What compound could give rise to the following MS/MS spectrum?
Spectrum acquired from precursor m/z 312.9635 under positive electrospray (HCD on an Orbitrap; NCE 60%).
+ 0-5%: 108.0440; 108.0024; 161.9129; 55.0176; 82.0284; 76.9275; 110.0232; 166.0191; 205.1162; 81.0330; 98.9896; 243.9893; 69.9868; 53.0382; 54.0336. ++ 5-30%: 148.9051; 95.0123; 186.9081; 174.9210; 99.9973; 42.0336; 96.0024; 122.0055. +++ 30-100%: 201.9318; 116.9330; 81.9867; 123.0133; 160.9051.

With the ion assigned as [M+H]+, the free molecule has mass 312.9635 - 1.0073 = 311.9562.
The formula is C11H9BrN2O2S (-1.9 ppm, RDBE 8).
Product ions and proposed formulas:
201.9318 C6H5BrNS+, loss of C5H5NO2
160.9051 C4H2BrS+, loss of C7H8N2O2
123.0133 C6H5NS+, loss of C5H5BrNO2
95.0123 C5H3O2+, loss of C6H7BrN2S
81.9867 C4H2S+, loss of C7H8BrN2O2
Final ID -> CC(=NNC(=O)c1ccco1)c1ccc(Br)s1 | C11H9BrN2O2S
